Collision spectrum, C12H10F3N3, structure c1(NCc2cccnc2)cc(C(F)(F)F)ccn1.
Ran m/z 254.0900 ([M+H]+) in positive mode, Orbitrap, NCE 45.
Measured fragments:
over 30% | 92.0495 [C6H6N+]; 93.0573 [C6H7N+]
5 to 30% | 65.0386; 80.0494 [C5H6N+]; 168.0684 [C11H8N2+]; 237.0636 [C12H8F3N2+]; 254.0901 [C12H11F3N3+]
